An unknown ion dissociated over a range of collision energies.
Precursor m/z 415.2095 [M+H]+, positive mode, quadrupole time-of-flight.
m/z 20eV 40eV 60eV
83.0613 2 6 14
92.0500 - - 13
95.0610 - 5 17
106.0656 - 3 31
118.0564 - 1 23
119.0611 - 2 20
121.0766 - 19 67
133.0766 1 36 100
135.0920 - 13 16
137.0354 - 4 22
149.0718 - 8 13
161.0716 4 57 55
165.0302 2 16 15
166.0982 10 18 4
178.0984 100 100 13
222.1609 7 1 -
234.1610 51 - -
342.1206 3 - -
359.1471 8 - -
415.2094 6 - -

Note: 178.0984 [C9H12N3O+] is the top peak at low CE, replaced by 133.0766 [C8H9N2+] once the energy is high.
Neutral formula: C20H26N6O4. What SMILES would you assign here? Cc1ncc([N+](=O)[O-])cc1C(=O)NCC1CC(=O)N(C(C)(C)C)C1c1cnn(C)c1.
